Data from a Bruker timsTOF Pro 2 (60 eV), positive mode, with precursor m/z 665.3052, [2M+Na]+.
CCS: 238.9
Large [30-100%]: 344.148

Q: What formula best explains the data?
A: C17H23NO5
